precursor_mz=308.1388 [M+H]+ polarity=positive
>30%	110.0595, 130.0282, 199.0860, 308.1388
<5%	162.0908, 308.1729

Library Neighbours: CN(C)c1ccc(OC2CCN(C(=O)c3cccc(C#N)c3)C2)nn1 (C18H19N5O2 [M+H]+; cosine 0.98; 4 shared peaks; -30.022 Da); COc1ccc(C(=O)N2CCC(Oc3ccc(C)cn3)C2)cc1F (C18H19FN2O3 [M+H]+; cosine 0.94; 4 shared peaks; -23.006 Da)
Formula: C18H17N3O2
Smiles: Cc1cccc(OC2CCN(C(=O)c3ccc(C#N)cc3)C2)n1
Instrument: Orbitrap ID-X
Collision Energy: NCE 20
